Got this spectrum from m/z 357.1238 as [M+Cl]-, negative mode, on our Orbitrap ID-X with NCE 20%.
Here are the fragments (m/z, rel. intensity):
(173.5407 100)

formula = C17H18N6O
